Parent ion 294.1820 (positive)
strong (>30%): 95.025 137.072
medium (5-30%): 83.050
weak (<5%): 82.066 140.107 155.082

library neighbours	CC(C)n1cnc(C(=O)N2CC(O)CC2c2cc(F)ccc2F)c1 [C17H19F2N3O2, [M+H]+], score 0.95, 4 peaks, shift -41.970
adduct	[M+H]+
neutral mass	293.1739
formula	C15H23N3O3
fragments	137.072 C7H9N2O+, 95.025 C4H3N2O+, 83.050 C5H7O+
groups	amide; morpholine; imidazole
smiles	CC1CN(C(=O)c2cn(C(C)C)cn2)CC2(CCOC2)O1
instrument	Bruker timsTOF Pro 2
collision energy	40 eV
ccs	169.3
